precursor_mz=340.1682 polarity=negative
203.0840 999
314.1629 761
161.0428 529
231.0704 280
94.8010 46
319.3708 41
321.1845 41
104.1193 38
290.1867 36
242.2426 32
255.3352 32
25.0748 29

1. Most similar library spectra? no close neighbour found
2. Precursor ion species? [M-H]-
3. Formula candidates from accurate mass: C17H28NO4P (-0.3 ppm), C13H25F2N3O5 (-2.2 ppm), C9H21F6N7 (-2.3 ppm), C19H23N3O3 (+4.5 ppm); 40 CHNOPSFCl formulas within 10 ppm
4. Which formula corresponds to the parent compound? C19H23N3O3
5. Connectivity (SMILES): N#CC1(C(=O)N2CCN(C(=O)c3cccc(O)c3)CC2)CCCCC1
6. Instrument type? Bruker timsTOF Pro 2
7. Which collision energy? 40 eV
8. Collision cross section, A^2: 204.6
